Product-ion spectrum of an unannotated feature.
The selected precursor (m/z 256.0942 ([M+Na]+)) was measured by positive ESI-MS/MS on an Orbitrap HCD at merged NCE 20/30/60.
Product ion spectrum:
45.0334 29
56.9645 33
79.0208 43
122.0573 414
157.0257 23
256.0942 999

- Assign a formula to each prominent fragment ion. 122.0573 C5H9NNaO+
- what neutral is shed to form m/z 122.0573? C8H6O2
- Elemental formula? C13H15NO3
- Sum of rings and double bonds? 7
- Can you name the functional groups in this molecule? carboxylic acid, lactam, benzene ring
- Proposed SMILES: O=C(O)C(c1ccccc1)N1CCCCC1=O
